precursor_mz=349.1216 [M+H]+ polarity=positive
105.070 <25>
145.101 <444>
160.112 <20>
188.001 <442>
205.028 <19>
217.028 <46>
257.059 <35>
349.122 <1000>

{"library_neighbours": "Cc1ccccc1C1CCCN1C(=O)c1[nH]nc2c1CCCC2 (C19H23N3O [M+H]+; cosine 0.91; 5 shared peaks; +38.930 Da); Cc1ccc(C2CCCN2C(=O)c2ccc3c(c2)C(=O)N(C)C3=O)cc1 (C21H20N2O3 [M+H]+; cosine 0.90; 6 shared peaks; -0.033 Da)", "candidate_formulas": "C17H20N2O4S (-0.2 ppm), C11H26Cl2N4O2S (-3.0 ppm), C12H20F4N2O3S (+3.6 ppm); 52 CHNOPSFCl formulas within 5 ppm", "formula": "C17H20N2O4S", "fragments": "257.059 C10H13N2O4S+; 217.028 C7H9N2O4S+; 188.001 C6H6NO4S+; 145.101 C11H13+", "smiles": "O=S(=O)(NC)c1cc(C(=O)N2CCC(c3ccccc3C)C2)co1", "instrument": "Orbitrap ID-X", "collision_energy": "NCE 20"}
